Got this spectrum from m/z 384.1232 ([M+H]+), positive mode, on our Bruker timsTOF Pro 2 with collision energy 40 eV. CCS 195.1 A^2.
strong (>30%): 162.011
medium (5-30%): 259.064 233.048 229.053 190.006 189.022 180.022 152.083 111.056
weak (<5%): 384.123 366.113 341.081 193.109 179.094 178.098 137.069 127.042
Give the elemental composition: C19H18ClN5O2. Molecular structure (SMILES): N1(C(=O)c2cc(Cl)c3ccccc3n2)CCN(c2cc(OC)ncn2)CC1.
